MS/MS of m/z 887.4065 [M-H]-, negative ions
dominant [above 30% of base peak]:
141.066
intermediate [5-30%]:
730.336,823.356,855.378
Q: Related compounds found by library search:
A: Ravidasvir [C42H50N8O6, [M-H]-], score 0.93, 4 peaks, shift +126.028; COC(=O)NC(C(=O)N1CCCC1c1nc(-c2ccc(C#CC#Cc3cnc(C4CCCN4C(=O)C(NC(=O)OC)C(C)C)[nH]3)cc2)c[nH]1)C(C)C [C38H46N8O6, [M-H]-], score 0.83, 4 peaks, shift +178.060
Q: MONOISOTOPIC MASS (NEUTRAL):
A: 888.4134
Q: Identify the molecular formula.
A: C49H54F2N8O6
Q: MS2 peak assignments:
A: 855.378 C48H49F2N8O5-, 141.066 C6H9N2O2-
Q: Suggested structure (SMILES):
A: COC(=O)NC(C(=O)N1C2CCC(C2)C1c1nc2ccc(-c3ccc4c(c3)C(F)(F)c3cc(-c5cnc(C6CC7(CC7)CN6C(=O)C(NC(=O)OC)C(C)C)[nH]5)ccc3-4)cc2[nH]1)C(C)C
Q: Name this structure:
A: Ledipasvir
Q: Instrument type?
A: Orbitrap ID-X
Q: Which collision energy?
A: 30% (normalized)
